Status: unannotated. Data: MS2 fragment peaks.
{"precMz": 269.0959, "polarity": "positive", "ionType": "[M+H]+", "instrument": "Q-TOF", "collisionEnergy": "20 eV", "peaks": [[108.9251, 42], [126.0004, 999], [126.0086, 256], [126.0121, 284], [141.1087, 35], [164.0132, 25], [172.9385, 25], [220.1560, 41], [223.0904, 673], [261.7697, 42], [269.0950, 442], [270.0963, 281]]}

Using [M+H]+, the arithmetic 269.0959 - 1.0073 gives 268.0886 Da for M.
10 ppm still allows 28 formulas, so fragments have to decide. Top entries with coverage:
C12H16N2O3S +1.7 ppm, 82%
C9H14F2N2O5 +5.8 ppm, 74%
C10H13FN6S -7.5 ppm, 75%
C12H16N2O3S is favoured by the fragmentation data (+1.7 ppm; RDBE 6).
MS2 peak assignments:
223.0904 C11H15N2OS+, loss of formic acid (or H2O + CO) (CH2O2)
126.0004 C5H4NOS+, loss of C7H13NO2
Structural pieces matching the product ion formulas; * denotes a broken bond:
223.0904 *C1(C)CCN(C(=O)c2csnc2C)CC1
126.0004 *C(=O)c1csnc1C
Identity: 4-methyl-1-(3-methyl-1,2-thiazole-4-carbonyl)piperidine-4-carboxylic acid, C12H16N2O3S, structure C(=O)(c1csnc1C)N1CCC(C)(C(=O)O)CC1.
